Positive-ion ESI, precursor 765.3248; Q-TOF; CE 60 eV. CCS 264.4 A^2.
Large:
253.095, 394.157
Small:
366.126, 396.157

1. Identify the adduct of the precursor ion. [2M+Na]+
2. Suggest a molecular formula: C20H25N3O2S
3. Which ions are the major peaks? 253.095 C13H14N2NaO2+
4. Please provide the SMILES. Cc1ccsc1CN(C)C(=O)NCc1cccc(NC(=O)C2CCC2)c1
